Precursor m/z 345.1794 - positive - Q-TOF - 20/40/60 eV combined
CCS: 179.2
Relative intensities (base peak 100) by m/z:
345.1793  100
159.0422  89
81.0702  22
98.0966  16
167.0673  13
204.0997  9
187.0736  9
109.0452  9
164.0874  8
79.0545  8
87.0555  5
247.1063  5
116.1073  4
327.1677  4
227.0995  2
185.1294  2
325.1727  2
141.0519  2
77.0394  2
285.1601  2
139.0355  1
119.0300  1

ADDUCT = [M+H]+
FORMULA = C17H23F3N2O2
SMILES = CC(Cc1ccc(C(F)(F)F)cc1)NC(=O)NC1CCC(O)CC1
